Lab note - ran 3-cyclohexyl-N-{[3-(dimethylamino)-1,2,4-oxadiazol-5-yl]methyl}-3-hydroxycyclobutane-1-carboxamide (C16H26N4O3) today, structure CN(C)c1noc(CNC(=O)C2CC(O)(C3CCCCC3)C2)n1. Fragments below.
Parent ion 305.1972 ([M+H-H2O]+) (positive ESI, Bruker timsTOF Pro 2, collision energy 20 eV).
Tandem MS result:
67.055 <3%>, 79.055 <3%>, 93.070 <9%>, 107.086 <7%>, 114.066 <4%>, 126.067 <45%>, 135.117 <100%>, 143.093 <72%>, 163.112 <9%>, 192.138 <5%>, 220.134 <4%>, 305.197 <15%>
Collision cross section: 186.9
